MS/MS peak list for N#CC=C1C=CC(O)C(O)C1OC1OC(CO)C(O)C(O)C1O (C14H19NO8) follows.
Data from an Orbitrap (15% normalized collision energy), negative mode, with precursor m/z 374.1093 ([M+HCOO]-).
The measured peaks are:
strong (30-100%)	148.0396 [C8H6NO2-]
medium (5-30%)	89.0238 [C3H5O3-] 161.0446 [C6H9O5-] 166.0500 [C8H8NO3-] 179.0552 [C6H11O6-] 292.0816 [C14H14NO6-]
weak (0-5%)	71.0132 [C3H3O2-] 101.0238 [C4H5O3-] 113.0238 [C5H5O3-] 121.0288 [C7H5O2-] 132.0447 [C8H6NO-] 328.1027 [C14H18NO8-]
